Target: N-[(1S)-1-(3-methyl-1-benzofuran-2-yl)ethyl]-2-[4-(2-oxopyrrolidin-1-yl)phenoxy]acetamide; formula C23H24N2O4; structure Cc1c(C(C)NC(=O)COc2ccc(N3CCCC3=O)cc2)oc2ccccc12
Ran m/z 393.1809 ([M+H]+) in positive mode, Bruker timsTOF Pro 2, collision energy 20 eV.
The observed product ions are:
m/z 159.081(100) 178.087(4) 235.108(7) 261.124(18)
